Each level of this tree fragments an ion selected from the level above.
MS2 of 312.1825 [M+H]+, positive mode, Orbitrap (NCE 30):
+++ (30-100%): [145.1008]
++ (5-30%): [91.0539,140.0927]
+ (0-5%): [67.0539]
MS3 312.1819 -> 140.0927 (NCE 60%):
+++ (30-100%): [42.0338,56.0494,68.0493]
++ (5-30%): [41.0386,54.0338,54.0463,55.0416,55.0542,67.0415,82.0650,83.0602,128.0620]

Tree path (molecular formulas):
C17H22N5O+ -(C12H12O)-> C5H10N5+
Formula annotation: C17H21N5O. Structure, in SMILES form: c1ccccc1C1(C(=O)N2CCC(c3nn[nH]n3)C2)CCCC1.
